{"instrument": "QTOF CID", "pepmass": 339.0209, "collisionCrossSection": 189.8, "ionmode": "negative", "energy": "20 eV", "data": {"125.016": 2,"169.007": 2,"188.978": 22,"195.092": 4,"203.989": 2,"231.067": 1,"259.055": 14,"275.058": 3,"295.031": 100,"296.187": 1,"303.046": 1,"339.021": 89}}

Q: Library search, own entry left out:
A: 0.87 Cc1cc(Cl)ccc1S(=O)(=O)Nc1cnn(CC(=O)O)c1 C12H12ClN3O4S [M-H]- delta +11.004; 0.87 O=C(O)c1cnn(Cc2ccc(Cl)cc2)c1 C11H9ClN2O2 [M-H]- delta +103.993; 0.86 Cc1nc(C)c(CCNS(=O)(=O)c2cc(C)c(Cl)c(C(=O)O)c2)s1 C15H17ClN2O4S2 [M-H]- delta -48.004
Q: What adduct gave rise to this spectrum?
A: [M-H]-
Q: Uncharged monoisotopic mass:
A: 340.0285
Q: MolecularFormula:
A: C14H13ClN2O4S
Q: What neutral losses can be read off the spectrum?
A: CO2 (carbon dioxide) to 295.031
Q: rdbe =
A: 9
Q: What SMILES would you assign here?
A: Cc1cc(C(=O)O)ccc1S(=O)(=O)NCc1cc(Cl)ccn1
